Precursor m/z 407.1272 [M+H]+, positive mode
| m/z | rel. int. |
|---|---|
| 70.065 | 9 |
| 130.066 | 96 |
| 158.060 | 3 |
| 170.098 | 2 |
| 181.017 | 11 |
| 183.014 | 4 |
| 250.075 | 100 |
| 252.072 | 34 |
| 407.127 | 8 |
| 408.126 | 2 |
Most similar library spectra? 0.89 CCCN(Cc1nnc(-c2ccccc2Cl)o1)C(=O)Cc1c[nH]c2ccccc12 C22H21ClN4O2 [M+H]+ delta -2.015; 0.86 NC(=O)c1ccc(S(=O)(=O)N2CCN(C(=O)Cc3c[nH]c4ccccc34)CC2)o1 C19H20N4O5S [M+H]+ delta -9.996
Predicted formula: C22H19ClN4O2
Identify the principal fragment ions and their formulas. 250.075 C12H13ClN3O+, 181.017 C8H6ClN2O+, 158.060 C10H8NO+, 130.066 C9H8N+, 70.065 C4H8N+
Propose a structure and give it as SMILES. O=C(Cc1c[nH]c2ccccc12)N(Cc1nnc(-c2ccccc2Cl)o1)C1CC1
Compound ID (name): N-{[5-(2-chlorophenyl)-1,3,4-oxadiazol-2-yl]methyl}-N-cyclopropyl-2-(1H-indol-3-yl)acetamide
Instrument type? Bruker timsTOF Pro 2
Energy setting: 20 eV
Collision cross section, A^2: 192.7
